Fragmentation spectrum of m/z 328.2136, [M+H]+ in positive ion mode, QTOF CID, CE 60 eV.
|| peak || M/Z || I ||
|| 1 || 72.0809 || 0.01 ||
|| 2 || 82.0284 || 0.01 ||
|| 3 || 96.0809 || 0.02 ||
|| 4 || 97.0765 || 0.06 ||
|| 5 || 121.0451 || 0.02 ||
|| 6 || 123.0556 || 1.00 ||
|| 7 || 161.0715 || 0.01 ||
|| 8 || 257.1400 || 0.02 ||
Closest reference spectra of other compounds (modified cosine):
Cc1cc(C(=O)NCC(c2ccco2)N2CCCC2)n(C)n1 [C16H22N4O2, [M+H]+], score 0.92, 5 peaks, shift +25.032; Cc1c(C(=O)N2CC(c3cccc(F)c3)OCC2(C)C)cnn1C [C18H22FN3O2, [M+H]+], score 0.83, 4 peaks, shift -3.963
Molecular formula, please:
C18H25N5O
Which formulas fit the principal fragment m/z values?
123.0556 C6H7N2O+; 97.0765 C5H9N2+
What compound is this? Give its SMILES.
CCN1CCN(c2cccc(NC(=O)c3cnn(C)c3C)c2)CC1
Q: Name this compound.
N-[3-(4-ethylpiperazin-1-yl)phenyl]-1,5-dimethyl-1H-pyrazole-4-carboxamide
